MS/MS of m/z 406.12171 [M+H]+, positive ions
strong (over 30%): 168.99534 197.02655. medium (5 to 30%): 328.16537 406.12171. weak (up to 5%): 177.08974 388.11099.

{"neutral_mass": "405.1147", "candidate_formulas": "C14H15N9O6 (-0.2 ppm), C22H19N3O3S (-0.7 ppm), C11H24N3O11P (-1.0 ppm), C15H16FN9O2S (+3.1 ppm), C14H23F3NO7P (-4.9 ppm); 83 CHNOPSFCl formulas within 5 ppm", "formula": "C22H19N3O3S", "precursor_ion": "C22H20N3O3S+", "smiles": "CCS(=O)(=O)c1ccccc1C(=O)Nc1ccccc1-c1nc2ccccc2[nH]1", "instrument": "Orbitrap ID-X", "collision_energy": "30% (normalized)"}
